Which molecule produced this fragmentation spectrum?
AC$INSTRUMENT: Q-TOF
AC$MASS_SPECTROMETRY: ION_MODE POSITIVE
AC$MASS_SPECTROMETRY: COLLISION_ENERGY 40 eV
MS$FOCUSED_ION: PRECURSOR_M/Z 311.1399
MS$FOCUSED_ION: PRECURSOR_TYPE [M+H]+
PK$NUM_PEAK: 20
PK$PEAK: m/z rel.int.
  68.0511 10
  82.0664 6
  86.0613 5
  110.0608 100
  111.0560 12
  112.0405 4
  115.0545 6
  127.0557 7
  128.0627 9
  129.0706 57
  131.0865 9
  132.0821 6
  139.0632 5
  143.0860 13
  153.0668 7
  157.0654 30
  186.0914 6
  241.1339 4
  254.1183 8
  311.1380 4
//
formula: C18H18N2O3
rdbe: 11
smiles: Cc1noc(C)c1CN1C(=O)CC2(CCc3ccccc32)C1=O
